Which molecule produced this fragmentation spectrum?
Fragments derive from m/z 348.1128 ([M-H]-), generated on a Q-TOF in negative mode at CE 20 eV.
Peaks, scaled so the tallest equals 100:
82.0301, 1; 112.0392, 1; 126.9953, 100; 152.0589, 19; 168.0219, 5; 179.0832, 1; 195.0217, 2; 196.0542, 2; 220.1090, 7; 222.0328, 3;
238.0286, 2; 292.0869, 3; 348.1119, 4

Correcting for [M-H]-, the parent compound comes out at 348.1128 + 1.0073 = 349.1201 Da.
81 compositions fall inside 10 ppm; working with C17H20ClN3O3 (+2.2 ppm; RDBE 9).
Candidate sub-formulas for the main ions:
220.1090 C11H14N3O2-, loss of C6H5ClO
168.0219 C8H7ClNO-, loss of C9H12N2O2
126.9953 C6H4ClO-, loss of C11H15N3O2
For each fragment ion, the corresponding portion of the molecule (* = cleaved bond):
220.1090 *C1CCN(C(=O)Nc2c(C)noc2CC)C1
126.9953 *Oc1ccccc1Cl
Final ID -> CCc1onc(C)c1NC(=O)N1CCC(Oc2ccccc2Cl)C1 | C17H20ClN3O3
